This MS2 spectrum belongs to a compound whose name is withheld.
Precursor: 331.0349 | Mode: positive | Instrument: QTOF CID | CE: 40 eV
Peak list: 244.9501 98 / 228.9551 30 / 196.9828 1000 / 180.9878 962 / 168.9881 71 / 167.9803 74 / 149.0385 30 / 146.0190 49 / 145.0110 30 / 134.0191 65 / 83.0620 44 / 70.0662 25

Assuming [M+H]+, subtracting the adduct gives 331.0349 - 1.0073 = 330.0276 Da for the neutral.
At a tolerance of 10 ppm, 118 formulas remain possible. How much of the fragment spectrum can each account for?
C7H10F3N6O2PS +0.2 ppm, 100%
C10H10N4O7S +1.8 ppm, 100%
C8H12F2N4O4S2 +2.5 ppm, 100%
C13H15ClN2O2S2 +3.9 ppm, 99%
Candidates C13H15ClN2O2S2 and C10H10N4O7S share identical fragment coverage; final call C13H15ClN2O2S2 (+3.9 ppm, RDBE 7).
Explaining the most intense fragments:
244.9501 C9H6ClO2S2+, loss of C4H10N2
180.9878 C9H6ClS+, loss of C4H10N2O2S
146.0190 C9H6S+, loss of C4H10ClN2O2S
83.0620 C4H7N2+, loss of C9H9ClO2S2
Which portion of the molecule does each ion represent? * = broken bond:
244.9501 *S(=O)(=O)c1c(C)sc2ccc(Cl)cc12
180.9878 *c1c(C)sc2ccc(Cl)cc12
146.0190 *c1ccc2sc(C)c(*)c2c1
83.0620 *NC1CCNC1
The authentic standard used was 5-chloro-2-methyl-N-(pyrrolidin-3-yl)-1-benzothiophene-3-sulfonamide, C13H15ClN2O2S2, SMILES Cc1sc2ccc(Cl)cc2c1S(=O)(=O)NC1CCNC1.
